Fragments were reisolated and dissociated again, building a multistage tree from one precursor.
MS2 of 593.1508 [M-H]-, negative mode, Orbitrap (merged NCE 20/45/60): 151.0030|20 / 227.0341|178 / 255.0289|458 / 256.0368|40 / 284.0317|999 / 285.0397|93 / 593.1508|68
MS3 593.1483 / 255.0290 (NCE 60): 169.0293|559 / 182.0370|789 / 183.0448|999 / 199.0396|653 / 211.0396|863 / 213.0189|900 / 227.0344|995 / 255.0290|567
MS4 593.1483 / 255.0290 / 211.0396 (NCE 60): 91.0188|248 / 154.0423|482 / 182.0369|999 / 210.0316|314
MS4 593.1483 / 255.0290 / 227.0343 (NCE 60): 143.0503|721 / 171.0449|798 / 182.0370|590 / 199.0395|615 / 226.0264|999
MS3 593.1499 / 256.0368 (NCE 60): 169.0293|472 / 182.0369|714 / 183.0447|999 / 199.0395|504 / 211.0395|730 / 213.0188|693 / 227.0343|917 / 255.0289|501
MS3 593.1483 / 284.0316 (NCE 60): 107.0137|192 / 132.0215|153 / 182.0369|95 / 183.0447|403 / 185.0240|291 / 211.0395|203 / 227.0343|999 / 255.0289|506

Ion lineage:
C27H29O15-, minus C13H22O10 gives C14H7O5-, minus CO2 gives C13H7O3-
C27H29O15-, minus C13H22O10 gives C14H7O5-, minus CO gives C13H7O4-
C27H29O15-, minus C13H21O10 gives C14H8O5-
C27H29O15-, minus C12H21O9 gives C15H8O6-
What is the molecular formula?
C27H30O15
How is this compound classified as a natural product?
Shikimates and Phenylpropanoids > Flavonoids
Structure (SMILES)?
C1(CO)OC(Oc2c(-c3ccc(O)cc3)oc3cc(O)cc(O)c3c2=O)C(OC2OC(C)C(O)C(O)C2O)C(O)C1O
State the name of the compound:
Kaempferol-3-glucorhamnoside
Found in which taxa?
Ginkgo biloba, Clitoria ternatea, Allium ursinum and others
